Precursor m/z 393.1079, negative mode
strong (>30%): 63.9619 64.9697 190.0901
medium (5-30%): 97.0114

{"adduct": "[M+Cl]-", "neutral_mass": "358.1385", "formula": "C16H26N2O3S2", "fragments": "190.0901 C8H16NO2S-; 97.0114 C5H5S-; 64.9697 HO2S-; 63.9619 O2S-", "smiles": "CC(=O)NCCc1ccc(S(=O)(=O)NC2CCCCCCC2)s1", "instrument": "Orbitrap ID-X", "collision_energy": "60% (normalized)"}
